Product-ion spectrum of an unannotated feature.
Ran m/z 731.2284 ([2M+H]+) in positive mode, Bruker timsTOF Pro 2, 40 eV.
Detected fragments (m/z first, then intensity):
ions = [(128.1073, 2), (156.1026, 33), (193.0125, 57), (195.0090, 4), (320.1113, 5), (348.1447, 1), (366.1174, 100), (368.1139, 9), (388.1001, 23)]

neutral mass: 365.1097
formula: C18H20FNO4S
groups: carboxylic acid; amide; methoxy; benzene ring; piperidine; thiophene; aryl fluoride
name: 1-(6-fluoro-3-methyl-1-benzothiophene-2-carbonyl)-4-(methoxymethyl)piperidine-4-carboxylic acid
smiles: COCC1(C(=O)O)CCN(C(=O)c2sc3cc(F)ccc3c2C)CC1
